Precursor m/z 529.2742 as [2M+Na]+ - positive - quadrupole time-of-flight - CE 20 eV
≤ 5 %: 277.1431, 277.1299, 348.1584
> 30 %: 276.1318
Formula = C12H19N3O3
